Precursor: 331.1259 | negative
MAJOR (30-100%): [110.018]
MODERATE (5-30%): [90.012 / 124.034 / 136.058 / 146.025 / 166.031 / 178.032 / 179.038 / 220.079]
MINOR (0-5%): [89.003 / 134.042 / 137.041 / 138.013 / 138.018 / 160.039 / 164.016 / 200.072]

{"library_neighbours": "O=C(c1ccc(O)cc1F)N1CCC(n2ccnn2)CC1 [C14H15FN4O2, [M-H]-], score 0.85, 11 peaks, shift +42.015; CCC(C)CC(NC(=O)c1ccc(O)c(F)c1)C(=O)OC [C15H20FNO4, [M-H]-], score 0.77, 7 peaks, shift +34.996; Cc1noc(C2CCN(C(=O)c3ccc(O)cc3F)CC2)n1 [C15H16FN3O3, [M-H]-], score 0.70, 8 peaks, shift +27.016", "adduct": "[M-H]-", "formula": "C18H18F2N2O2", "fragments": "220.079 C12H11FNO2-, 179.038 C9H6FNO2-, 178.032 C9H5FNO2-, 166.031 C8H5FNO2-, 146.025 C8H4NO2-", "groups": "amide; phenol; aniline nitrogen; benzene ring; piperidine; aryl fluoride", "smiles": "c1cc(NC2CCN(C(=O)c3ccc(O)cc3F)CC2)ccc1F", "name": "3-fluoro-4-{4-[(4-fluorophenyl)amino]piperidine-1-carbonyl}phenol", "instrument": "Bruker timsTOF Pro 2", "collision_energy": "60 eV", "ccs": "186.2"}
